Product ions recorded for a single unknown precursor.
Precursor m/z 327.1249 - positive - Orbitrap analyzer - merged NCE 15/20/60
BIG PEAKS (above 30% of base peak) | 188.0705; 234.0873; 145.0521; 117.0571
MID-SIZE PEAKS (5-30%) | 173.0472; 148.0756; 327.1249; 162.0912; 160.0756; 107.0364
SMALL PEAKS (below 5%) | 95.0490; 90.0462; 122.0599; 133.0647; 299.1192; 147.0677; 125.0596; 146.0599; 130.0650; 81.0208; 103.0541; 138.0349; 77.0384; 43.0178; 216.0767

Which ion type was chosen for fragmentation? [M+H]+
Q: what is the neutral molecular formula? C17H15FN4O2
Putative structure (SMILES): COc1ccc(-n2nnc(C(=O)Nc3ccccc3F)c2C)cc1
